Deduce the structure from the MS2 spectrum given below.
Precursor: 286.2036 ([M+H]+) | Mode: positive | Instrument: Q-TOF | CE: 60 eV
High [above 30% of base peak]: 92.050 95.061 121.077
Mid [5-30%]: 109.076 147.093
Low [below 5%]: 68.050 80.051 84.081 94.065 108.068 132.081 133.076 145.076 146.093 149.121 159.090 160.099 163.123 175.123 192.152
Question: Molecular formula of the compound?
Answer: C16H23N5
Question: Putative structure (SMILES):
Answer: Cc1ccnc(NCC2CCN(Cc3c[nH]nc3C)C2)c1
